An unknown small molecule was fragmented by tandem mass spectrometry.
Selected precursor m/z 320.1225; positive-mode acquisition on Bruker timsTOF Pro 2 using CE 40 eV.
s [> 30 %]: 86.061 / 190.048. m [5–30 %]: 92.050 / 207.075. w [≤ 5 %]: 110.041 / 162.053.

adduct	[M+H]+
formula	C13H16F3N3O3
smiles	O=C(NCc1cccnc1OCC(F)(F)F)C1COCCN1
